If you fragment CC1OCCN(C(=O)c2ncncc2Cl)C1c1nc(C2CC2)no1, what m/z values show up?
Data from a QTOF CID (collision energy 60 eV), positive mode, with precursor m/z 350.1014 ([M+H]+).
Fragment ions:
84.0450	74
85.9797	62
98.0617	5
99.0686	100
102.0113	5
112.9907	82
129.0223	19
141.0221	12
Collision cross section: 175.1
